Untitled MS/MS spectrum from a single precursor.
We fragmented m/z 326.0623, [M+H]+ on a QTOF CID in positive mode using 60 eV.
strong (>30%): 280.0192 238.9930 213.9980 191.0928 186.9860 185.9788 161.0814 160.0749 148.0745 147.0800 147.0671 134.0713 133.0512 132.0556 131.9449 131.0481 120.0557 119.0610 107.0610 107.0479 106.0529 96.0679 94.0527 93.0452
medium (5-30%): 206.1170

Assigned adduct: [M+H]+. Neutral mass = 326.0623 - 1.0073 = 325.0550 Da.
Allowing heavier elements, C12H16BrN5O fits at +3.7 ppm (RDBE 7).
Product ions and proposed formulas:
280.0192 C10H11BrN5+, loss of C2H6O
186.9860 C6H8BrN2+, loss of C6H9N3O
120.0557 C6H6N3+, loss of C6H11BrN2O
107.0610 C6H7N2+, loss of C6H10BrN3O
93.0452 C5H5N2+, loss of C7H12BrN3O
Substructure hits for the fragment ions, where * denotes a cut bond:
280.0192 *Cn1cc(Nc2nc(C)nc(C)c2Br)cn1
186.9860 *c1nc(C)nc(C)c1Br
120.0557 *Nc1nc(C)nc(C)c1*
107.0610 *c1nc(C)nc(C)c1*
Formula C12H16BrN5O - structure COCCn1cc(Nc2nc(C)nc(C)c2Br)cn1.
